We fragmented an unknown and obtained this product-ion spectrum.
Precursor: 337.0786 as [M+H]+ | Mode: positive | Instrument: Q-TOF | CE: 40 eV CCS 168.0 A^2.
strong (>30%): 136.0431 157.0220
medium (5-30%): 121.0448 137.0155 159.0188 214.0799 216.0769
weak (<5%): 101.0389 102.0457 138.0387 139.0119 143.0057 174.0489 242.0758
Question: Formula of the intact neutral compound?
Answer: C13H18ClFN2O3S
Question: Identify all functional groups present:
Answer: amide; sulfonamide; benzene ring; aryl fluoride; aryl chloride
Question: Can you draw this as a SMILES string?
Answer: Fc1ccc(CCNC(=O)C(C)(C)NS(C)(=O)=O)c(Cl)c1
Question: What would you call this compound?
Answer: N-[2-(2-chloro-4-fluorophenyl)ethyl]-2-methanesulfonamido-2-methylpropanamide
